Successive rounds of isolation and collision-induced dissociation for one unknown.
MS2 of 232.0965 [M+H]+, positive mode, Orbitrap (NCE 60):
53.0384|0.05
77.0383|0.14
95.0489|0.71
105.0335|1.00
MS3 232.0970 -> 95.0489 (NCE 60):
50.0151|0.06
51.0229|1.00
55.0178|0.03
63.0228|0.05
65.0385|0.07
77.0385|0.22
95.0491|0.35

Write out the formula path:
C13H14NO3+ -(C7H7NO2)-> C6H7O+
Q: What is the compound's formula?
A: C13H13NO3
Q: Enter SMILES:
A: O=C(c1ccccc1)N1CC2CC1(C(=O)O)C2
